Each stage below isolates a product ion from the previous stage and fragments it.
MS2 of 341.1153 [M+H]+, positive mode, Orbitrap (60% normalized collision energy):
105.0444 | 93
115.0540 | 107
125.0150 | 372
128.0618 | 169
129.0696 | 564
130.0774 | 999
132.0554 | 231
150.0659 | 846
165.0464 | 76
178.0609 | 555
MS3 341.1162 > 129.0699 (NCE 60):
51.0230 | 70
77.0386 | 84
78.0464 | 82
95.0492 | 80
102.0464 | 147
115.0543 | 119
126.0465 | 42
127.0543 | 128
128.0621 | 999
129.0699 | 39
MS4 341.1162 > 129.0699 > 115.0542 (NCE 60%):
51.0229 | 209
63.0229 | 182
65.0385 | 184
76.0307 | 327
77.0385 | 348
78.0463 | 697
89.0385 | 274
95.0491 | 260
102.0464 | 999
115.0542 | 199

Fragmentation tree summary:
C18H18ClN4O+ -(C8H9ClN4O)-> C10H9+ -(CH2)-> C9H7+
1. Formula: C18H17ClN4O
2. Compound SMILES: Cc1nc2nccc(C(=O)NC3CC(c4ccc(Cl)cc4)C3)c2[nH]1
3. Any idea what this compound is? 2-methyl-N-[(1r,3r)-3-(4-chlorophenyl)cyclobutyl]-3H-imidazo[4,5-b]pyridine-7-carboxamide
